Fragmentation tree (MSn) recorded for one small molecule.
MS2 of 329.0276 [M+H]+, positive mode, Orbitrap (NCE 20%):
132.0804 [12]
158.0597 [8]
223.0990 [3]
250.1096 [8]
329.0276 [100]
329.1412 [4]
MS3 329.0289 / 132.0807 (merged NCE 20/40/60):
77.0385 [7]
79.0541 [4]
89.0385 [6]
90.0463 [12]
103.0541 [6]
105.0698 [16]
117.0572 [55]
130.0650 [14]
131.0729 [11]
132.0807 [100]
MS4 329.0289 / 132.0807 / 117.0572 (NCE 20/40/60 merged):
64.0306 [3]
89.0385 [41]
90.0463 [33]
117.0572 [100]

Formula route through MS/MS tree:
C16H14BrN2O+, minus C7H4BrNO gives C9H10N+, minus CH3 gives C8H7N+
Formula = C16H13BrN2O
Name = 2-(4-bromophenyl)-4-(4-methylphenyl)-2,4-dihydro-3H-pyrazol-3-one
Smiles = Cc1ccc(C2C=NN(c3ccc(Br)cc3)C2=O)cc1
